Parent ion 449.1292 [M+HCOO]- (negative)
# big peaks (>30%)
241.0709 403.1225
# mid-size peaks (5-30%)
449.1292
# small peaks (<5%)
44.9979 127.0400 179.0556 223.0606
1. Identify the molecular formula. C17H24O11
2. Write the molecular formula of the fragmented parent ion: C18H25O13-
3. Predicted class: Lipids and lipid-like molecules > Prenol lipids > Terpene glycosides
4. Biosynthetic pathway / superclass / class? Terpenoids / Monoterpenoids / Iridoids monoterpenoids
5. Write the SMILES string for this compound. COC(=O)C1=COC(OC2OC(CO)C(O)C(O)C2O)C2C1C=CC2(O)CO
6. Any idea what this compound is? Gardenoside
7. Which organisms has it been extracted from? Gardenia jasminoides, Galium mollugo and others
8. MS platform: Orbitrap ID-X
9. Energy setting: NCE 15
